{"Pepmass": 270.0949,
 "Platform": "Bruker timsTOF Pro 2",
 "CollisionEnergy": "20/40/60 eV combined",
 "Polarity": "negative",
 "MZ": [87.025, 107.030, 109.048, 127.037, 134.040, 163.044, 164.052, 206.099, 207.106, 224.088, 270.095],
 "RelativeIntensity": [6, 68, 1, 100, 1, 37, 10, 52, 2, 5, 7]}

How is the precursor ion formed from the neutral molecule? [M-H]-
Anyone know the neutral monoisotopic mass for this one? 271.1020
Neutral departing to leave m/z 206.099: CHFO2
Best-fit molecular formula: C13H15F2NO3
Note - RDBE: 6
Canonical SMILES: CCCN(CC(=O)O)C(=O)c1cc(F)c(C)cc1F
Structure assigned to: 2-[1-(2,5-difluoro-4-methylphenyl)-N-propylformamido]acetic acid
